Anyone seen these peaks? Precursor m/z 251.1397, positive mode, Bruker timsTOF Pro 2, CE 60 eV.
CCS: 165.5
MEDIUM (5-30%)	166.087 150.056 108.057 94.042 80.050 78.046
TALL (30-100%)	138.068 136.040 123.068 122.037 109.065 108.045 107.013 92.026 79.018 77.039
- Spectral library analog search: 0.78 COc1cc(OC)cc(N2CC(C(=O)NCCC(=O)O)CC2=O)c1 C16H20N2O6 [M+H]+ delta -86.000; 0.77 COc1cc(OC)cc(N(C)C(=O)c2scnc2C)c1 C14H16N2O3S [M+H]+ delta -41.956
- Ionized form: [M+H]+
- So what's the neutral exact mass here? 250.1317
- Possible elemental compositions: C13H18N2O3 (+2.7 ppm), C11H23O4P (-3.9 ppm), C12H23ClO3 (-4.6 ppm), C11H15FN6 (-7.2 ppm), C13H21ClF2 (+9.7 ppm); 10 CHNOPSFCl formulas within 10 ppm
- Determine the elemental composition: C13H18N2O3
- Label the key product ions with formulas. 122.037 C7H6O2+, 108.045 C6H6NO+, 77.039 C6H5+
- Please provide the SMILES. N1(c2cc(OC)cc(OC)c2)CCC(NC)C1=O
- What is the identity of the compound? 1-(3,5-dimethoxyphenyl)-3-(methylamino)pyrrolidin-2-one
